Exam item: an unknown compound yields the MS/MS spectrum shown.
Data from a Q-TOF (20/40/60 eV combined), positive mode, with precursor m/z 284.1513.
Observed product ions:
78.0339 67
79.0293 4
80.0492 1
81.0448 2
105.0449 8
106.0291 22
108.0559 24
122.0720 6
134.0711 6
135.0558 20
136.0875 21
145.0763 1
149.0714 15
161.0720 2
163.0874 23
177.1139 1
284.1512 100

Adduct [M+H]+ -> M = 284.1513 - 1.0073 = 283.1440 Da
17 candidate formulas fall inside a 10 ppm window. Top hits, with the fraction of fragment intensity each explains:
C12H18FN5O2 -1.5 ppm, 100%
C15H17N5O +2.5 ppm, 100%
C13H22N3O2P -3.3 ppm, 100%
C14H22ClN3O -3.9 ppm, 100%
C12H21N5OS -9.4 ppm, 100%
Rather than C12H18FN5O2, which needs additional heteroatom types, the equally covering C15H17N5O is selected (+2.5 ppm, RDBE 10).
Reading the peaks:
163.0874 C9H11N2O+, loss of C6H7N3
136.0875 C7H10N3+, loss of C8H8N2O
108.0559 C5H6N3+, loss of C10H12N2O
106.0291 C6H4NO+, loss of C9H14N4
78.0339 C5H4N+, loss of C10H14N4O
Identified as 1-(pyridine-2-carbonyl)-4-(pyrimidin-2-yl)-1,4-diazepane (C15H17N5O); SMILES: O=C(c1ccccn1)N1CCCN(c2ncccn2)CC1
